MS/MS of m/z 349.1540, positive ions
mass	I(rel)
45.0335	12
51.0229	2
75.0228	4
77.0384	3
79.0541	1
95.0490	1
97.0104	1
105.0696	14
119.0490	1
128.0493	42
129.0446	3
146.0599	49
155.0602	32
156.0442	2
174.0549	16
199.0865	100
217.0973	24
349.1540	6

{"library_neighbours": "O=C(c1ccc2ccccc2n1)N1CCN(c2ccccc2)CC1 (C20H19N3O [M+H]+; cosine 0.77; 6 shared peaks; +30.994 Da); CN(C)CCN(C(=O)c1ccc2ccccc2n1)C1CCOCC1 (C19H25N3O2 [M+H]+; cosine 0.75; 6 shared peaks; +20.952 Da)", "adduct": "[M+H]+", "candidate_formulas": "C17H24F3O2P (+0.4 ppm), C16H20F4N2O2 (+1.8 ppm), C21H20N2O3 (-1.9 ppm), C14H17FN8O2 (+2.5 ppm); 33 CHNOPSFCl formulas within 5 ppm", "formula": "C21H20N2O3", "diagnostic_ions": "77.0384 = phenyl", "smiles": "Cc1ccc(CC(=O)OCCNC(=O)c2ccc3ccccc3n2)cc1", "instrument": "Orbitrap ID-X, MSn scans merged into one pseudo-MS2", "collision_energy": "NCE 20/30/40/60 merged"}
